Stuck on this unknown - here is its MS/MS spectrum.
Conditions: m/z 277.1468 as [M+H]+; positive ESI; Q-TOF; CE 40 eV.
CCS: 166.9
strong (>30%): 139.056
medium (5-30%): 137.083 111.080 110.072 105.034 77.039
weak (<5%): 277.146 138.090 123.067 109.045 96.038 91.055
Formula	C14H17FN4O
Smiles	COc1ccc(CN2CCn3c(C)nnc3C2)cc1F
